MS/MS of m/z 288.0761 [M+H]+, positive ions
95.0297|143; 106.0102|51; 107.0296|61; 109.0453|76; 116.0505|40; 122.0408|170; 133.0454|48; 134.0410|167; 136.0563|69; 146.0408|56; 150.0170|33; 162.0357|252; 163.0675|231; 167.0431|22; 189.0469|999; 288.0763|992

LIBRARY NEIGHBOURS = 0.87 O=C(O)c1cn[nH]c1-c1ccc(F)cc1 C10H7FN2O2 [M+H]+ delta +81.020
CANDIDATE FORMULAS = C12H9F4N3O (+2.3 ppm), C8H17NO8S (+4.7 ppm), C14H10FN3O3 (-6.3 ppm), C9H10FN5O5 (+7.8 ppm); 42 CHNOPSFCl formulas within 10 ppm
FORMULA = C12H9F4N3O
PRECURSOR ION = C12H10F4N3O+
FRAGMENTS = 189.0469 C10H6FN2O+, 109.0453 C7H6F+, 106.0102 C3H2F2NO+
DIAGNOSTIC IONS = 109.0453 = fluorobenzyl
SMILES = O=C(NCC(F)(F)F)c1c[nH]nc1-c1ccc(F)cc1
NAME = 3-(4-fluorophenyl)-N-(2,2,2-trifluoroethyl)-1H-pyrazole-4-carboxamide
INSTRUMENT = Bruker timsTOF Pro 2
COLLISION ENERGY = stepped 20/40/60 eV
CCS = 160.9
